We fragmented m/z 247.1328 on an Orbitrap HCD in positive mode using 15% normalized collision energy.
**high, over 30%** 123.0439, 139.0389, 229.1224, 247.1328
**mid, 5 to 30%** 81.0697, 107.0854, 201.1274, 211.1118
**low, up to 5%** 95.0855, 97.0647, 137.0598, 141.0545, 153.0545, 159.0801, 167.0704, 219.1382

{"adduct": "[M+H]+", "formula": "C15H18O3", "name": "Zederone", "smiles": "CC1=CCCC2(C)OC2C(=O)c2c(C)coc2C1", "reported_from": "Curcuma zedoaria, Curcuma aromatica, Curcuma picta and others"}
